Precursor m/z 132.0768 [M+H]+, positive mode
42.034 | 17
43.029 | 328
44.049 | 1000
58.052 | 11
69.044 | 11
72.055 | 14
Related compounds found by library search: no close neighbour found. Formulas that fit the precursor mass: C4H9N3O2 (+0.4 ppm). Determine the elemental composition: C4H9N3O2. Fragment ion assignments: 44.049 C2H6N+, 43.029 CH3N2+. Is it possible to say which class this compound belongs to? Organic acids and derivatives > Carboxylic acids and derivatives > Amino acids, peptides, and analogues. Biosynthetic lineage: Amino acids and Peptides / Small peptides / Aminoacids. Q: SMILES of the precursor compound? CN(CC(=O)O)C(=N)N. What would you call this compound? creatine. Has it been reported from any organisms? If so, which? Homo sapiens, Mus musculus. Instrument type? Orbitrap ID-X. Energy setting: NCE 60%.
